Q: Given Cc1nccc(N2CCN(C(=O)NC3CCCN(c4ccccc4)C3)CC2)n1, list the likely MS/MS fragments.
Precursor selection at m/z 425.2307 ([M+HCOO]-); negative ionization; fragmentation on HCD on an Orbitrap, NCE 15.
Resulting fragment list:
| Product m/z | Abundance | Annotation |
| ---: | ---: | ---: |
| 44.9977 | 100.0 |  |
| 177.1140 | 5.1 | C9H13N4- |
| 379.2253 | 14.7 | C21H27N6O- |
